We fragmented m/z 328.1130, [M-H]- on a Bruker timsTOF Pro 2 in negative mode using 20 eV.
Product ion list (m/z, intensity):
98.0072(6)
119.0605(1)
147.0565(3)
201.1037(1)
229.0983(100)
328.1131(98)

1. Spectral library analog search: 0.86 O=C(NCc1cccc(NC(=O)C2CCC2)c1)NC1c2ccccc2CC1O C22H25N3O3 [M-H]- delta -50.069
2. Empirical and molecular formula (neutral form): C17H19N3O2S
3. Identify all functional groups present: amide; benzene ring; thiazole
4. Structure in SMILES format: Cc1ncc(C(=O)NCc2cccc(NC(=O)C3CCC3)c2)s1
5. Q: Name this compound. N-[(3-cyclobutaneamidophenyl)methyl]-2-methyl-1,3-thiazole-5-carboxamide
